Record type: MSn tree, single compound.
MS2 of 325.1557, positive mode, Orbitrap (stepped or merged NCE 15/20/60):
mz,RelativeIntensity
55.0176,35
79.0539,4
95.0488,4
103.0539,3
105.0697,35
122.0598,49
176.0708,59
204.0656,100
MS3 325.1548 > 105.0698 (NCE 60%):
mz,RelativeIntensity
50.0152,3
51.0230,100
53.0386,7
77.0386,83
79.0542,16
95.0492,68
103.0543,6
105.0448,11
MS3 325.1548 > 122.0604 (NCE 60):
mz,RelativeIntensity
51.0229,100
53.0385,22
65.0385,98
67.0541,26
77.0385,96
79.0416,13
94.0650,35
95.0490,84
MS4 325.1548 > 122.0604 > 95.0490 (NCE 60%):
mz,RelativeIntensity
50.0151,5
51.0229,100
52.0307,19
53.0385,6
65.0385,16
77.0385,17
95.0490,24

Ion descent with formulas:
C19H21N2O3+ -(C11H12N2O3)-> C8H9+
C19H21N2O3+ -(C12H13NO2)-> C7H8NO+ -(CHN)-> C6H7O+
Question: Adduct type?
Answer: [M+H]+
Question: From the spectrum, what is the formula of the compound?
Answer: C19H20N2O3
Question: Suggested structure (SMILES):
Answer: CC(NC(=O)CN1C(=O)CCOc2ccccc21)c1ccccc1
